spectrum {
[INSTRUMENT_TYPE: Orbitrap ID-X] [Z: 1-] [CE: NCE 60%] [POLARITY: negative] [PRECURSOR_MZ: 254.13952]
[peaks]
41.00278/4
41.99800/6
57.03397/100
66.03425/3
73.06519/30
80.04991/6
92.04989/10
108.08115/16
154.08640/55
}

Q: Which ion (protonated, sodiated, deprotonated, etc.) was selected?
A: [M-H]-
Q: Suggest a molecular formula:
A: C13H21NO4
Q: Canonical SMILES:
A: CC(C)(C)OC(=O)N1CC2C(C1C(=O)O)C2(C)C
